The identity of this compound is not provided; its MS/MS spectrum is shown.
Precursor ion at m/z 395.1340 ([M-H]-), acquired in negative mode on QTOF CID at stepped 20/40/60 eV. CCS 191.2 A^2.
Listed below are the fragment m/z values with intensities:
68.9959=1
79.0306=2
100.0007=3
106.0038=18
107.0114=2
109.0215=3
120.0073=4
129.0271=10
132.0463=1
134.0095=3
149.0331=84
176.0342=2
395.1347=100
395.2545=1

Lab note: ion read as [M-H]-, so M = 395.1340 + 1.0073 = 396.1413 Da.
There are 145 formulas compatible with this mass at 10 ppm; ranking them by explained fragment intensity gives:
C18H19F3N4O3 +0.9 ppm, 100%
C16H21F5N4S +1.4 ppm, 100%
C15H20F4N4O4 -2.0 ppm, 100%
Fragments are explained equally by C18H19F3N4O3 and C16H21F5N4S; identified formula C18H19F3N4O3 (+0.9 ppm, RDBE 10).
Fragment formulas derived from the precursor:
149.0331 C5H4F3N2-, loss of C13H14N2O3
129.0271 C5H3F2N2-, loss of C13H15FN2O3
120.0073 C4HF3N-, loss of C14H17N3O3
Which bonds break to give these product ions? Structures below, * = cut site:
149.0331 *c1cnn(C)c1C(F)(F)F
Candidate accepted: Cc1ccc(NC(=O)c2cnn(C)c2C(F)(F)F)cc1C(=O)N1CCOCC1, C18H19F3N4O3.
